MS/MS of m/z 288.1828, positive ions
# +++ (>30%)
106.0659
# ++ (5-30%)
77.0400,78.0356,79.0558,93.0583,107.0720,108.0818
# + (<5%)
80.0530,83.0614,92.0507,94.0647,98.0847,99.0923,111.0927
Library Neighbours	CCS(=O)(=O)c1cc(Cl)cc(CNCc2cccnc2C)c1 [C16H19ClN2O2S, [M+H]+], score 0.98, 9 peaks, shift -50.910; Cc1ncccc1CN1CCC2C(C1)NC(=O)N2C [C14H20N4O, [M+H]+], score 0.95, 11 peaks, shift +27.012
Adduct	[M+H]+
Formula	C15H21N5O
Fragments	108.0818 C7H10N+, 106.0659 C7H8N+, 93.0583 C6H7N+, 78.0356 C5H4N+, 77.0400 C6H5+
Smiles	Cc1noc(C2CN(Cc3cccnc3C)CCN2C)n1
Instrument	Bruker timsTOF Pro 2
Collision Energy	60 eV
Ccs	165.0
